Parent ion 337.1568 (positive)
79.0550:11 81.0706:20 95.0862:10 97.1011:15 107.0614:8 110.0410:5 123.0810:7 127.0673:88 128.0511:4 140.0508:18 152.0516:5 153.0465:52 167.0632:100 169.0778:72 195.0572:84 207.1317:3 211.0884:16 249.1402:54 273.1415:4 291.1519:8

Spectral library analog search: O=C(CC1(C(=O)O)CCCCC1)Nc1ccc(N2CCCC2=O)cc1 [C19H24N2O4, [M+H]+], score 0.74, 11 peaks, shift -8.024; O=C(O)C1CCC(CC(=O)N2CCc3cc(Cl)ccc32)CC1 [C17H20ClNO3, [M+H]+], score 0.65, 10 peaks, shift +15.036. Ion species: [M+H]+. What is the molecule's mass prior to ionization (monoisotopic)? 336.1485. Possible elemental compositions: C10H21FN8O2S (+0.9 ppm), C9H23ClF2N6O3 (+2.1 ppm), C17H21FN2O4 (+2.9 ppm), C13H20N8OS (+4.3 ppm), C12H24N4O5S (+8.3 ppm); 52 CHNOPSFCl formulas within 10 ppm. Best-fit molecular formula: C17H21FN2O4. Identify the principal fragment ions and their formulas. 249.1402 C14H18FN2O+; 195.0572 C9H8FN2O2+; 169.0778 C8H10FN2O+; 167.0632 C8H8FN2O+; 127.0673 C6H8FN2+. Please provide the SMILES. CC(=O)Nc1cc(NC(=O)CC2(C(=O)O)CCCCC2)ccc1F. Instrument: Bruker timsTOF Pro 2. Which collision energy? 40 eV. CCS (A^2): 182.8.
